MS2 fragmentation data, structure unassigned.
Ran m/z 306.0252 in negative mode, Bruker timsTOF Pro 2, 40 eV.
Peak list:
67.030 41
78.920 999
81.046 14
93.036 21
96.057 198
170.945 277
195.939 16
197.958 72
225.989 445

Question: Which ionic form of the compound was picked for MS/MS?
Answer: [M-H]-
Question: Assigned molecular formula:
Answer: C13H14BrN3O
Question: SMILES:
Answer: Brc1cccc2c1OCCC2NCc1cc[nH]n1
Question: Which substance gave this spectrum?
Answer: 8-bromo-N-[(1H-pyrazol-3-yl)methyl]-3,4-dihydro-2H-1-benzopyran-4-amine
